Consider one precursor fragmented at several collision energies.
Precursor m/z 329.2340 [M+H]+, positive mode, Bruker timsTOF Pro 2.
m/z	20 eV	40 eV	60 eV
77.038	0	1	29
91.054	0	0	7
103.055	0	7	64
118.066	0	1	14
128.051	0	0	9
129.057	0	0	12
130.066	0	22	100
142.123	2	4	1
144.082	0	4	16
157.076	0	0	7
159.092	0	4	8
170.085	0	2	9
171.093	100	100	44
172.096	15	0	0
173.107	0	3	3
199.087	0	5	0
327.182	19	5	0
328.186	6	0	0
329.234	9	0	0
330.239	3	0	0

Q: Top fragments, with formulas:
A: 171.093 C11H11N2+, 77.038 C6H5+
Q: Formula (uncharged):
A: C19H28N4O
Q: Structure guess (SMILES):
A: COC1CCN(CCNCc2cnc(C)n2-c2ccccc2)CC1
